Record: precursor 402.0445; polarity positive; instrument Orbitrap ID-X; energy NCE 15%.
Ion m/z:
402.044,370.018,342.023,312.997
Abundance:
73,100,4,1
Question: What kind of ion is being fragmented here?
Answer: [M+H]+
Question: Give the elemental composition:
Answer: C18H16BrN3O3
Question: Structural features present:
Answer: ester; lactam; methoxy; benzene ring; pyridine; aryl bromide
Question: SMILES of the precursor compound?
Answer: COC(=O)CCC1N=C(c2ccccn2)c2cc(Br)ccc2NC1=O
